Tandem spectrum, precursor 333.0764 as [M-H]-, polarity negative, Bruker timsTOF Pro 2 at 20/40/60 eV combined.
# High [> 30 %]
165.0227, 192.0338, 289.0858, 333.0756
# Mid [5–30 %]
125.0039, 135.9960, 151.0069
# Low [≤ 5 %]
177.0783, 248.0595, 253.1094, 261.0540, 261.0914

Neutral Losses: CO2 (carbon dioxide) to 289.0858
Formula: C15H15ClN4O3
Groups: carboxylic acid, amide, benzene ring, pyrrolidine, aryl chloride
Smiles: c1cc(Cl)cc(-n2nc(C)c(C(=O)N3CCCC3C(=O)O)n2)c1
